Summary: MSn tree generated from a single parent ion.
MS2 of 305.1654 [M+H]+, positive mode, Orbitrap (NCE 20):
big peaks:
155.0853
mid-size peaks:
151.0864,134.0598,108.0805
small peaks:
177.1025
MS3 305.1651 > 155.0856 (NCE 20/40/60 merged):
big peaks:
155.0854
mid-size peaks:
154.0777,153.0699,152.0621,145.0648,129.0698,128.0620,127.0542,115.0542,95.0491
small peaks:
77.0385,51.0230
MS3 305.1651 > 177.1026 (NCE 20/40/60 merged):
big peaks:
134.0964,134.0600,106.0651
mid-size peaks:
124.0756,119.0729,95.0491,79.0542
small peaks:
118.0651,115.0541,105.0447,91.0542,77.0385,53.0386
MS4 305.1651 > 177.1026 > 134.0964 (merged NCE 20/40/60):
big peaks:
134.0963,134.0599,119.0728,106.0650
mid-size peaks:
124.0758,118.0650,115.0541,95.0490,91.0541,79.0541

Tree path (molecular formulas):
C20H21N2O+ -(C8H10N2O)-> C12H11+
C20H21N2O+ -(C10H8)-> C10H13N2O+ -(CHNO)-> C9H12N+
{"formula": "C20H20N2O", "class": "Naphthalenes", "smiles": "Cc1ccc(N)cc1C(=O)NC(C)c1cccc2ccccc12"}
